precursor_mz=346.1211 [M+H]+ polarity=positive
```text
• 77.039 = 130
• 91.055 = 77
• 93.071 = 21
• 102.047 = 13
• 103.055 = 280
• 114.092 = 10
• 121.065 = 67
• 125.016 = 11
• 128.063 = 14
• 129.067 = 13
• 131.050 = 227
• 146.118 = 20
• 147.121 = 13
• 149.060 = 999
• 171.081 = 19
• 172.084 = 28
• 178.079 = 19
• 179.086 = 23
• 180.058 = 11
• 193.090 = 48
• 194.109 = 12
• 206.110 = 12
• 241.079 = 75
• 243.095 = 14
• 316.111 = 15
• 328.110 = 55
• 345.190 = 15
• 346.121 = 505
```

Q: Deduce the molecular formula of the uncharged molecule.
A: C19H20ClNO3
Q: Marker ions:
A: 91.055 = benzyl/tropylium, 77.039 = phenyl
Q: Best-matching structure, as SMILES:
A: Cc1ccc(C(=O)N2CCOC(c3ccccc3Cl)C2)cc1CO
Q: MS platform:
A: Bruker timsTOF Pro 2
Q: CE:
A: 20/40/60 eV combined
Q: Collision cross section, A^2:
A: 179.9
